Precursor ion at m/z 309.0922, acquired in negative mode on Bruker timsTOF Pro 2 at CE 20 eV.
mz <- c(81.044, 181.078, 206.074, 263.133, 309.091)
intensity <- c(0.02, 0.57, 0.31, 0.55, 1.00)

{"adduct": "[M-H]-", "formula": "C14H16ClFN4O", "smiles": "C1(OC)CC(c2ncn[nH]2)N(Cc2ccc(F)cc2Cl)C1"}
